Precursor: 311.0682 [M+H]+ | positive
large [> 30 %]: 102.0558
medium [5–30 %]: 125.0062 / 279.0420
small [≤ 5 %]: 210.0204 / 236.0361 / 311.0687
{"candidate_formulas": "C13H17ClF2O2S (+1.1 ppm), C11H13F3N2O3S (+3.3 ppm), C9H16ClN4O4P (+3.7 ppm), C15H16FO2PS (+5.3 ppm), C10H16Cl2F4N2 (-5.6 ppm); 78 CHNOPSFCl formulas within 10 ppm", "formula": "C11H13F3N2O3S", "fragments": "279.0420 C10H10F3N2O2S+; 102.0558 C4H8NO2+", "smiles": "COC(=O)NCCN=S(=O)(c1ccccc1)C(F)(F)F", "instrument": "Bruker timsTOF Pro 2", "collision_energy": "20 eV"}
